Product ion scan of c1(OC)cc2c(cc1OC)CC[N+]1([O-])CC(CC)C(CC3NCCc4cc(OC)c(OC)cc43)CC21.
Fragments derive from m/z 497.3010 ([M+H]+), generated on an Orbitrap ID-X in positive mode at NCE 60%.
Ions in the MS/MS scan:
- DOMINANT (30-100%): 272.165 [C17H22NO2+], 192.102 [C11H14NO2+], 190.086 [C11H12NO2+]
- INTERMEDIATE (5-30%): 205.110 [C12H15NO2+], 181.086, 243.126 [C15H17NO2+], 165.091 [C10H13O2+], 242.118 [C15H16NO2+], 244.134 [C15H18NO2+], 246.149 [C15H20NO2+], 256.133 [C16H18NO2+], 228.103 [C14H14NO2+]
